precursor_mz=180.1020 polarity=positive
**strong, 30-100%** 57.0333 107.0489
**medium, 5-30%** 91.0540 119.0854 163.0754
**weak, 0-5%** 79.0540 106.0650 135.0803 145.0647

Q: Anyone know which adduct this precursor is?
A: [M+H]+
Q: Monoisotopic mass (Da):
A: 179.0946
Q: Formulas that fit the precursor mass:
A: C10H13NO2 (+0.5 ppm)
Q: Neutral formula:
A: C10H13NO2
Q: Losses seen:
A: H3N (ammonia) to 163.0754
Q: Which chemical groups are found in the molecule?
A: carboxylic acid, primary amine, benzene ring
Q: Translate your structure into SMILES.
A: CC(C(=O)O)C(N)c1ccccc1
Q: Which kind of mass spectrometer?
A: Orbitrap ID-X
Q: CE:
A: NCE 20
